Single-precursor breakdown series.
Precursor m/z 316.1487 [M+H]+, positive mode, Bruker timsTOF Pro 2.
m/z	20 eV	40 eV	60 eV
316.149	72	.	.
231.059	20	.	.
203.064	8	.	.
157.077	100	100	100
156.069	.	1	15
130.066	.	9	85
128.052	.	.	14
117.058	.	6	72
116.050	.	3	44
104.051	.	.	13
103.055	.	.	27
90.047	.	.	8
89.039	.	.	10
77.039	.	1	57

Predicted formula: C17H21N3OS. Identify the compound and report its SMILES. O=C(CSCc1ccn(-c2ccccc2)n1)N1CCCCC1.
